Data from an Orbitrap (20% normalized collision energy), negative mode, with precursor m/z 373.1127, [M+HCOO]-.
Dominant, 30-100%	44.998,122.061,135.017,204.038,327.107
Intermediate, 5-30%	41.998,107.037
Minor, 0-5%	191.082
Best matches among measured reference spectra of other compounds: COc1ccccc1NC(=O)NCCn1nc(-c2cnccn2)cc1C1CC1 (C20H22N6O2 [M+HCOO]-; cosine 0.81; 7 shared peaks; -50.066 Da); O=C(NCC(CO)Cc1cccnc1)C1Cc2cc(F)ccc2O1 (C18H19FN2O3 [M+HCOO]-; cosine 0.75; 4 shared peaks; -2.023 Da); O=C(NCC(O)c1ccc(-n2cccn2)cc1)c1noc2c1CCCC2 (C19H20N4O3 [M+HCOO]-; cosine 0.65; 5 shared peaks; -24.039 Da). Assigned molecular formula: C14H15F3N4O2. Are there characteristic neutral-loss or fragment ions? 41.998 = cyanate. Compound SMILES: n1(CCNC(=O)Nc2cccc(OC)c2)ccc(C(F)(F)F)n1.
